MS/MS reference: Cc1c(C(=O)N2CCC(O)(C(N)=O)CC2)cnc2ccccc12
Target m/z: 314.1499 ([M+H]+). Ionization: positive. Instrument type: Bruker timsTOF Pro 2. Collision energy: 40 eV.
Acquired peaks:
│ Product m/z │ Int. │
│ 98.0604 │ 2 │
│ 100.0761 │ 7 │
│ 115.0545 │ 16 │
│ 142.0654 │ 37 │
│ 144.0813 │ 2 │
│ 145.0974 │ 7 │
│ 170.0607 │ 100 │
│ 172.0755 │ 3 │
CCS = 174.1
